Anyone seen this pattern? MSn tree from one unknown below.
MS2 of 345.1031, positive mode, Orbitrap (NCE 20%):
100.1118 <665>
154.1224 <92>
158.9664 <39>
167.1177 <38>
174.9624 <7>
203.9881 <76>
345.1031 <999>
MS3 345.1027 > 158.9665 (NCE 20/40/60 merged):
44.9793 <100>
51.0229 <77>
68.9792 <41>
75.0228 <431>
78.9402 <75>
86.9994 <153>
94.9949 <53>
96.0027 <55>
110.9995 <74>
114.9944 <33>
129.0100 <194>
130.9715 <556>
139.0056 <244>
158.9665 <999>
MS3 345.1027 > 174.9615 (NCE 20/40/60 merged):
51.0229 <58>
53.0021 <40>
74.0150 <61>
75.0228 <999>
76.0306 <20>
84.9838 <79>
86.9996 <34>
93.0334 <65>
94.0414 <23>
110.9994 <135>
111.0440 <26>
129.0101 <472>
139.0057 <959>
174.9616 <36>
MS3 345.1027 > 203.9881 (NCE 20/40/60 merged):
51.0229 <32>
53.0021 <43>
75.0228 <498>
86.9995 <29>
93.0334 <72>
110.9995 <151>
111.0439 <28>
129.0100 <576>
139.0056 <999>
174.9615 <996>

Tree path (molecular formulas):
C15H22ClN2O3S+ -(C9H18N2O2)-> C6H4ClOS+
C15H22ClN2O3S+ -(C9H18N2O)-> C6H4ClO2S+
C15H22ClN2O3S+ -(C8H15NO)-> C7H7ClNO2S+
- Fragmented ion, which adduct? [M+H]+
- Best-fit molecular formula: C15H21ClN2O3S
- Identify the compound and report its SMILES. CC1CCN(C(=O)CCNS(=O)(=O)c2ccc(Cl)cc2)CC1
